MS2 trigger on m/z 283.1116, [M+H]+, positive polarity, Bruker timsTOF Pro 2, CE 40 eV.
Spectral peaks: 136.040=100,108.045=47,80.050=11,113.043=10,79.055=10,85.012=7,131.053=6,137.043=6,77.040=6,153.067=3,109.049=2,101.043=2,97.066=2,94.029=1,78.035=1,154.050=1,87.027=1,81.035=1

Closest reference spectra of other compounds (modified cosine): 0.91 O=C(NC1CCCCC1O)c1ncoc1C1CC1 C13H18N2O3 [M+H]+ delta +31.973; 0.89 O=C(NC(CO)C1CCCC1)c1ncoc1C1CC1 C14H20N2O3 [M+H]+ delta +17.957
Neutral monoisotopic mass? 282.1038
What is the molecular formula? C13H18N2O3S
Major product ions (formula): 136.040 C7H6NO2+; 131.053 C6H11OS+; 113.043 C6H9S+; 108.045 C6H6NO+; 85.012 C4H5S+; 80.050 C5H6N+; 79.055 C6H7+
Number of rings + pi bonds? 6
Structural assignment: O=C(NC1(CO)CCSCC1)c1ncoc1C1CC1
Title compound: 5-cyclopropyl-N-[4-(hydroxymethyl)thian-4-yl]-1,3-oxazole-4-carboxamide
